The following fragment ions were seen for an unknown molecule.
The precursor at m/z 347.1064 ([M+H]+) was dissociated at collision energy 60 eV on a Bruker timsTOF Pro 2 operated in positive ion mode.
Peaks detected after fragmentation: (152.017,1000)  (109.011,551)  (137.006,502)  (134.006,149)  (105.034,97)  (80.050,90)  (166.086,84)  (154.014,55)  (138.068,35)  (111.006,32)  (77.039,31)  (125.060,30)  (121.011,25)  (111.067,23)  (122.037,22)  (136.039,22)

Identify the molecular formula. C17H18N2O4S
SMILES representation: COc1cc(NC(=O)c2ccccc2SCC(N)=O)cc(OC)c1
